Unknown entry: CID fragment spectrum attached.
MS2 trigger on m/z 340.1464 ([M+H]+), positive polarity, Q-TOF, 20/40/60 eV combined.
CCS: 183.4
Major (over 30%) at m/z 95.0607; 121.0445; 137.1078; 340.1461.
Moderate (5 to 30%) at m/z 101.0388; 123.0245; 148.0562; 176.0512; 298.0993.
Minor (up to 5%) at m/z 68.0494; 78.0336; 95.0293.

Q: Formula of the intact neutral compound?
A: C19H18FN3O2
Q: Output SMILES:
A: CC(C)N(C(=O)Cc1coc(-c2ccc(F)cc2)n1)c1cccnc1
